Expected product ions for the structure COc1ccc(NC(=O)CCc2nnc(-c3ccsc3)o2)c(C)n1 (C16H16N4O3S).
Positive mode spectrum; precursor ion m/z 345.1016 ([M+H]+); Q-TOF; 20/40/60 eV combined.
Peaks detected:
1) (345.102, 999)
2) (207.023, 852)
3) (136.022, 356)
4) (110.991, 163)
5) (327.091, 153)
6) (124.064, 138)
7) (110.007, 95)
8) (165.012, 80)
CCS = 184.4
